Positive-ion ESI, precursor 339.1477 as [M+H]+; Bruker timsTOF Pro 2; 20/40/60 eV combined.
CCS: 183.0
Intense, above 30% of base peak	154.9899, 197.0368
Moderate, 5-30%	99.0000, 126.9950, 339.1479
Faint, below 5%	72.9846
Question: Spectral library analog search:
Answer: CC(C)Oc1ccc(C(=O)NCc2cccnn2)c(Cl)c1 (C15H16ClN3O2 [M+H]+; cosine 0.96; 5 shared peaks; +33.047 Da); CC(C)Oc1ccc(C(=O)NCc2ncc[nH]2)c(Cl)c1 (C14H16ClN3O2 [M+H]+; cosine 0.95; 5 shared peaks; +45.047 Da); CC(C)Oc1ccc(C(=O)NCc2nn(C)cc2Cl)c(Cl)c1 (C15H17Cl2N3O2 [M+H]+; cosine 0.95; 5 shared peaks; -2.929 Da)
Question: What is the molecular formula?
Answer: C17H23ClN2O3
Question: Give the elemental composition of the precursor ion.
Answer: C17H24ClN2O3+
Question: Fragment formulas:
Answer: 197.0368 C10H10ClO2+; 154.9899 C7H4ClO2+; 126.9950 C6H4ClO+; 99.0000 C5H4Cl+
Question: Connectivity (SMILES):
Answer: CNC(=O)C1(C)CCN(C(=O)c2ccc(OC(C)C)cc2Cl)C1
Question: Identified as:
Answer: 1-[2-chloro-4-(propan-2-yloxy)benzoyl]-N,3-dimethylpyrrolidine-3-carboxamide
